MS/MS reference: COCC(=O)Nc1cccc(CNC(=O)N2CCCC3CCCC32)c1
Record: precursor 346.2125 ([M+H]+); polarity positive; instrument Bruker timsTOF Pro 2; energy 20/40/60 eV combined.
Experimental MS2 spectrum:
67.0540 <17>(C5H7+)  109.1013 <31>(C8H13+)  118.0653 <5>(C8H8N+)  126.1281 <100>(C8H16N+)  150.0917 <7>(C9H12NO+)  152.1076 <29>(C9H14NO+)  178.0868 <6>(C10H12NO2+)  346.2136 <35>(C19H28N3O3+)
